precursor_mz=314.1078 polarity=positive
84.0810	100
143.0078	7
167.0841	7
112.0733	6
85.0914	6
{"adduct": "[M+H]+", "formula": "C14H17ClFN3O2", "smiles": "O=C(NCc1ccc(F)c(Cl)c1)NC1CCCCNC1=O", "instrument": "Bruker timsTOF Pro 2", "collision_energy": "60 eV", "ccs": "169.6"}
